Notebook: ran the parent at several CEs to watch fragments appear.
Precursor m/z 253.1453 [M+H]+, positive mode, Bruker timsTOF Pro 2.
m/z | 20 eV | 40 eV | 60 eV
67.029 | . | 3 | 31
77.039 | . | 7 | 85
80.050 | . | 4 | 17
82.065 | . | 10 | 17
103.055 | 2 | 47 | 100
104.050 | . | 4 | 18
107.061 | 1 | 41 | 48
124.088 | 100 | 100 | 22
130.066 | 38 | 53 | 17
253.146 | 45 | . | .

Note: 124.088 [C6H10N3+] is the top peak at low CE, replaced by 103.055 [C8H7+] once the energy is high.
Which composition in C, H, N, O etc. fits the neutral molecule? C15H16N4
Any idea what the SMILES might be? Cc1cc(C)nc(NC(C)c2ccc(C#N)cc2)n1
